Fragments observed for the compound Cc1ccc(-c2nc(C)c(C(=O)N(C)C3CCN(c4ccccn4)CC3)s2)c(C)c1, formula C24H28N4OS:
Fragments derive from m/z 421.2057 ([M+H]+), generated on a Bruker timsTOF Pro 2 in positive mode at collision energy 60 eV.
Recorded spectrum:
m/z (Th), Int.
202.0688, 100
107.0606, 73
70.9950, 31
132.0814, 20
133.0770, 19
187.0454, 14
161.0423, 13
78.0338, 13
230.0637, 9
158.0962, 8
204.0677, 8
161.1076, 7
CCS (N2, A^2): 211.9
